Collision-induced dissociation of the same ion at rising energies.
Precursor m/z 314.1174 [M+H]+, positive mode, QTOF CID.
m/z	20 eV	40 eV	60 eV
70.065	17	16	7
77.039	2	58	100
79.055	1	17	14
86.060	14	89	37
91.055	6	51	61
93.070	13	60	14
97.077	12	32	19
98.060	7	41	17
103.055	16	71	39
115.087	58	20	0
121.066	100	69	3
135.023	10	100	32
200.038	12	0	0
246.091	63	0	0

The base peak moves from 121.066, C8H9O+, at the lowest energy to 77.039, C6H5+, at the highest.
Q: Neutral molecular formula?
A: C13H19N3O4S
Q: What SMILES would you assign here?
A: O=C1CCN(S(=O)(=O)N2CCCC2c2ccco2)CCN1
